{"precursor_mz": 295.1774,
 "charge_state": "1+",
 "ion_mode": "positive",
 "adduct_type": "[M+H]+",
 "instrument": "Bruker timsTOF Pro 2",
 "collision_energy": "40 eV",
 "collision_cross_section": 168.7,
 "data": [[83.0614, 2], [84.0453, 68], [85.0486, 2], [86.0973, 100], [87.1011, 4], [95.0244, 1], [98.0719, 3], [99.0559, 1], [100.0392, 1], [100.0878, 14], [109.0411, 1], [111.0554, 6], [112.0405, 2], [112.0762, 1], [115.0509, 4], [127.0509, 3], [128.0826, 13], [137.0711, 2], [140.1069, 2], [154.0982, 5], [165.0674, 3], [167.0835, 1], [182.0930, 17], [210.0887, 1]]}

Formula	C14H22N4O3
Smiles	CC(C)CN1CC(C(=O)NCC(C)c2ncon2)CC1=O
